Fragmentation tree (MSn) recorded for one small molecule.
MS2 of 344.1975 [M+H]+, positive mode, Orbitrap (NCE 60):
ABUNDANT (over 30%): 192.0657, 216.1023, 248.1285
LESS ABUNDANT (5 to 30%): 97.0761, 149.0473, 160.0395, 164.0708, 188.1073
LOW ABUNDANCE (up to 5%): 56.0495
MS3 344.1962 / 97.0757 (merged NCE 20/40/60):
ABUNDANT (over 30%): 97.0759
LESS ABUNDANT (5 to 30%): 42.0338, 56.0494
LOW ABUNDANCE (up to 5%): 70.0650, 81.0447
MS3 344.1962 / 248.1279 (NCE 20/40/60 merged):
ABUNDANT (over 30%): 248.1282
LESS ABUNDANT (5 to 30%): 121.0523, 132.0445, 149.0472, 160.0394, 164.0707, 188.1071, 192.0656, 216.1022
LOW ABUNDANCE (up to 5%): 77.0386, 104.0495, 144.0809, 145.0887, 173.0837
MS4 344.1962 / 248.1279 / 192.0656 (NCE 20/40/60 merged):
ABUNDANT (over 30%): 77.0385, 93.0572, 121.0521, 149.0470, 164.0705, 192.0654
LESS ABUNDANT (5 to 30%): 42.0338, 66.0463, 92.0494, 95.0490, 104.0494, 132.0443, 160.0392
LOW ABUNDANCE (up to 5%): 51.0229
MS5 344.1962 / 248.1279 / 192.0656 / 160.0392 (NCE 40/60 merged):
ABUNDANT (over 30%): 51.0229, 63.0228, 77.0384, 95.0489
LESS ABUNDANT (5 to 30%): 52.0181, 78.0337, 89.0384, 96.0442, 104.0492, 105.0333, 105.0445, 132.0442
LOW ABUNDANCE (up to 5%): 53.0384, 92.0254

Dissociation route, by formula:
C19H26N3O3+, minus C14H17NO3 gives C5H9N2+
C19H26N3O3+, minus C5H8N2 gives C14H18NO3+, minus C4H8 gives C10H10NO3+, minus CH4O gives C9H6NO2+
formula	C19H25N3O3
smiles	COC(=O)C1=C(C)NC2=C(C(=O)CC(C)(C)C2)C1c1cnn(C)c1C
